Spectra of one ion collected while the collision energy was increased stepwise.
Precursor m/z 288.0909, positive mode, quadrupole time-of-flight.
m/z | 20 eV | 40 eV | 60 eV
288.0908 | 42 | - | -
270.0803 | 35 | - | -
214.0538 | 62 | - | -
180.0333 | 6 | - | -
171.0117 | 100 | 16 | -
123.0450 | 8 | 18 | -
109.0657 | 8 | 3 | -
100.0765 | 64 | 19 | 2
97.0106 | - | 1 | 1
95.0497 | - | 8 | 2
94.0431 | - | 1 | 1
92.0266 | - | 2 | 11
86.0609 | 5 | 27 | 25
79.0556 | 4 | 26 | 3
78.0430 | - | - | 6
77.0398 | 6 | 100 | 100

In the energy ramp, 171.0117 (C7H7O3S+) starts as the base peak and 77.0398 (C6H5+) ends as it.
- Ion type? [M+H]+
- Main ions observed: 270.0803 C12H16NO4S+; 214.0538 C9H12NO3S+; 171.0117 C7H7O3S+; 100.0765 C5H10NO+; 92.0266 C6H4O+; 86.0609 C4H8NO+; 79.0556 C6H7+; 77.0398 C6H5+
- what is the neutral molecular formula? C12H17NO5S
- Proposed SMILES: COc1ccccc1S(=O)(=O)N1CCOCC1CO
